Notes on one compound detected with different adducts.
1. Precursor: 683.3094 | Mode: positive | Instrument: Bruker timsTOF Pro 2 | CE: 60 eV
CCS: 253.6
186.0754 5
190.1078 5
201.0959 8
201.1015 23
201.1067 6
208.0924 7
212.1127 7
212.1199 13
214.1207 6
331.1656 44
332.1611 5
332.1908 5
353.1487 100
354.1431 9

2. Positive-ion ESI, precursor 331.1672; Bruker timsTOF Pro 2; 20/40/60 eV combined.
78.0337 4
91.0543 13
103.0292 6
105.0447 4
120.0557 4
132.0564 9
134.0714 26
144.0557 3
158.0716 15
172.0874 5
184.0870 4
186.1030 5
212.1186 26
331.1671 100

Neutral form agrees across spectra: 330.1601 from 683.3094 as [2M+Na]+, 330.1599 from 331.1672 as [M+H]+.
- State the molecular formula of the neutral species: C19H18N6
- Which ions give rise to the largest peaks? from the [2M+Na]+ precursor, 353.1487 C19H18N6Na+; 214.1207 C12H14N4+; 212.1199 C13H14N3+
- Connectivity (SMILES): N#Cc1cccnc1NC1CCc2nnc(Cc3ccccc3)n2C1
